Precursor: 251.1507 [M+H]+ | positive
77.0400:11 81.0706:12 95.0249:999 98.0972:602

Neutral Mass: 250.1430
Formula: C12H18N4O2
Smiles: CC(=O)N1CCC(CNC(=O)c2cn[nH]c2)CC1
Name: N-[(1-acetylpiperidin-4-yl)methyl]-1H-pyrazole-4-carboxamide
Instrument: Bruker timsTOF Pro 2
Collision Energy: 60 eV
Ccs: 156.6
